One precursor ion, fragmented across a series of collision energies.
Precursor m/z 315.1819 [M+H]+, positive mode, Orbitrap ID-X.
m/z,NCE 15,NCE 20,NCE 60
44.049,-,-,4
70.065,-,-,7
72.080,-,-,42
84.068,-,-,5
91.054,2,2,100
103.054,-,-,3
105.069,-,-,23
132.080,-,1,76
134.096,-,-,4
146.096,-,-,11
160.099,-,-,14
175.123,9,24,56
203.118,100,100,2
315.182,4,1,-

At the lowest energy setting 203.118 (C12H15N2O+) is the base peak; at the highest, 91.054 (C7H7+) is.
- What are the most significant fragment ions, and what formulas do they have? 203.118 C12H15N2O+; 175.123 C11H15N2+; 160.099 C10H12N2+; 146.096 C10H12N+; 132.080 C9H10N+; 105.069 C8H9+; 91.054 C7H7+; 72.080 C4H10N+
- Predicted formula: C17H22N4O2
- Structure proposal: CC(C)c1noc(CN2CCN(Cc3ccccc3)C(=O)C2)n1
